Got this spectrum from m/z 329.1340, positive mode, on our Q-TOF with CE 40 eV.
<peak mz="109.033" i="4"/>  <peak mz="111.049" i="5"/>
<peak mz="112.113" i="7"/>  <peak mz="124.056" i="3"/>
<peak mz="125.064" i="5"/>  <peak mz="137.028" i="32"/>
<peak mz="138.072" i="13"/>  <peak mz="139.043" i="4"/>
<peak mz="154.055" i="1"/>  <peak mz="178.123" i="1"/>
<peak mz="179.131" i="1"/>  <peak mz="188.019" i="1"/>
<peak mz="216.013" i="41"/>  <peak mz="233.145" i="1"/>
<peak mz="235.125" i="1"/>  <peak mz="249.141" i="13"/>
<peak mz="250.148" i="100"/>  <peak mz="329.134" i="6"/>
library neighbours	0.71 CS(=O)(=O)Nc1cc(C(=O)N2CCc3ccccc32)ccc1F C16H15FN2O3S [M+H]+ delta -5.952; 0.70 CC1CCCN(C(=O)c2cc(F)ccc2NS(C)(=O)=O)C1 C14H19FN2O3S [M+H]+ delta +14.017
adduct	[M+H]+
neutral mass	328.1257
candidate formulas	C8H21FN8OS2 (+1.1 ppm), C14H26ClFO3S (-2.4 ppm), C15H21FN2O3S (+3.1 ppm), C12H25FN2O3S2 (-7.1 ppm); 60 CHNOPSFCl formulas within 10 ppm
formula	C15H21FN2O3S
precursor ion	C15H22FN2O3S+
fragments	250.148 C14H19FN2O+; 249.141 C14H18FN2O+; 216.013 C8H7FNO3S+; 138.072 C8H9FN+; 124.056 C7H7FN+; 112.113 C7H14N+
smiles	CC1CCCN(C(=O)c2ccc(F)c(NS(C)(=O)=O)c2)CC1
